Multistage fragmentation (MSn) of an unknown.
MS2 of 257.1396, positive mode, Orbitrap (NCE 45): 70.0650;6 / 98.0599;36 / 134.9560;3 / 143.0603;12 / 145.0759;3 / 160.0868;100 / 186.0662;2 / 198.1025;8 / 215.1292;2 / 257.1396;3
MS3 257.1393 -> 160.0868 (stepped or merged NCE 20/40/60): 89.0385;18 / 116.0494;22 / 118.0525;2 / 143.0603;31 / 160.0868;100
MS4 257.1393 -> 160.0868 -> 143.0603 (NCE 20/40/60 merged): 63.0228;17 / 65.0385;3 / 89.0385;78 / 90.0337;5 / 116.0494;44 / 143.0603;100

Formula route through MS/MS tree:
C14H17N4O+ -(C5H7NO)-> C9H10N3+ -(H3N)-> C9H7N2+
ADDUCT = [M+H]+
FORMULA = C14H16N4O
SMILES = Cc1ccc2ncnc(NC3CC(=O)N(C)C3)c2c1
